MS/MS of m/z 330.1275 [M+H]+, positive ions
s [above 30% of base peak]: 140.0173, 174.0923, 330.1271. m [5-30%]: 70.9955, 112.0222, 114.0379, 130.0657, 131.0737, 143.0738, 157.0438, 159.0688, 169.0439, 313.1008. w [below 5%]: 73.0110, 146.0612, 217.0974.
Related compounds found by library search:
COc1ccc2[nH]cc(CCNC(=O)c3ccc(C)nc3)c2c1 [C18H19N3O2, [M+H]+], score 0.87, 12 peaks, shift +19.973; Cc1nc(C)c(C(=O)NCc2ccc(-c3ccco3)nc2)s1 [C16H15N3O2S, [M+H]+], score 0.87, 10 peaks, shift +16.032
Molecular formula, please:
C17H19N3O2S
Give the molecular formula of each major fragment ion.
174.0923 C11H12NO+, 140.0173 C6H6NOS+, 112.0222 C5H6NS+
Any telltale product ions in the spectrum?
130.0657 = indolylmethyl (quinolinium)
Chemotaxonomic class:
Organoheterocyclic compounds > Indoles and derivatives
Report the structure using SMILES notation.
COc1ccc2[nH]cc(CCNC(=O)c3sc(C)nc3C)c2c1
Instrument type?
Bruker timsTOF Pro 2
Which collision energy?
stepped 20/40/60 eV
CCS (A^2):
170.4
